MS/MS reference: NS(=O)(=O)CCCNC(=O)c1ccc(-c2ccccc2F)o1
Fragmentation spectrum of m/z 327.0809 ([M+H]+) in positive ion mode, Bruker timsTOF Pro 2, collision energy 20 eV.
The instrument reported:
327.081 14 C14H16FN2O4S+
312.054 3
310.055 34 C14H13FNO4S+
246.093 12 C14H13FNO2+
191.036 2
189.035 100 C11H6FO2+
148.007 3
